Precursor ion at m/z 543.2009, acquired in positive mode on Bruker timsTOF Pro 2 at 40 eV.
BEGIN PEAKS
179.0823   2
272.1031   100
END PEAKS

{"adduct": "[2M+H]+", "formula": "C14H13N3O3", "precursor_ion": "C28H27N6O6+", "fragments": "272.1031 C14H14N3O3+", "rdbe": "10", "smiles": "c12ccc(NC(=O)c3ccco3)cc1n(C)c(=O)n2C"}
